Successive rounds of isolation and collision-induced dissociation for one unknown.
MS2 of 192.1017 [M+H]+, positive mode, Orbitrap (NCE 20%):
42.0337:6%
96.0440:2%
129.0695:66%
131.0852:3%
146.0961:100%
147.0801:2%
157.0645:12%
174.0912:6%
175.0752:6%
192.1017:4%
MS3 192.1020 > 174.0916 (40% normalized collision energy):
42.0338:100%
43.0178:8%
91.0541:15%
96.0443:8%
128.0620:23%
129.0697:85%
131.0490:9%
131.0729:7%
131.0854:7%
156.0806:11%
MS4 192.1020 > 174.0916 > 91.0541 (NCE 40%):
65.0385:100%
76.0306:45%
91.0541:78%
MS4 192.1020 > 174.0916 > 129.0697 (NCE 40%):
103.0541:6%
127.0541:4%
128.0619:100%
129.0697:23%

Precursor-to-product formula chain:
C11H14NO2+ -(H2O)-> C11H12NO+ -(C4H5NO)-> C7H7+
C11H14NO2+ -(H2O)-> C11H12NO+ -(CH3NO)-> C10H9+
Q: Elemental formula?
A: C11H13NO2
Q: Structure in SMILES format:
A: NC1(C(=O)O)CC(c2ccccc2)C1
